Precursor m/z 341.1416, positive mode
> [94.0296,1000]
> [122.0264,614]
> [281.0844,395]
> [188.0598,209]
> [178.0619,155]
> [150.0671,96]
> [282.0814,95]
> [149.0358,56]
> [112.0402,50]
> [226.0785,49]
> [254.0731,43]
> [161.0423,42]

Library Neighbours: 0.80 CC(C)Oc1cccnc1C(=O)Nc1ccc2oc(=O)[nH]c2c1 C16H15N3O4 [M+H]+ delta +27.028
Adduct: [M+H]+
Neutral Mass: 340.1336
Candidate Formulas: C12H23Cl2FN6 (-0.6 ppm), C18H17FN4O2 (+2.3 ppm), C14H25FO6S (-3.7 ppm), C11H22F2N6S2 (+8.2 ppm); 60 CHNOPSFCl formulas within 10 ppm
Formula: C18H17FN4O2
Smiles: N(C(=O)c1cccc(OC(C)C)n1)c1cnn(-c2ccccc2F)c1
Instrument: Bruker timsTOF Pro 2
Collision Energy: 40 eV
Ccs: 186.9
